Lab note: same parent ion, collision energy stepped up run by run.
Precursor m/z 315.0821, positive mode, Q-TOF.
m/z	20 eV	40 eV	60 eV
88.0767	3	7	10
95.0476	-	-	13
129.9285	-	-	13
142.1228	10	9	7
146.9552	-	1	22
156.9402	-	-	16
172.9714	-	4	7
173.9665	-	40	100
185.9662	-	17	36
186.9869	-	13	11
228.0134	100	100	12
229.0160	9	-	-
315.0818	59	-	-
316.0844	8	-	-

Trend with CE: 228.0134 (C8H11BrN3+) dominant early, 173.9665 (C4H5BrN3+) dominant late.
1. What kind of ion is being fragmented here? [M+H]+
2. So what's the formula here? C12H19BrN4O
3. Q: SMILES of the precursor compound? CC(C)(CNc1ncncc1Br)N1CCOCC1
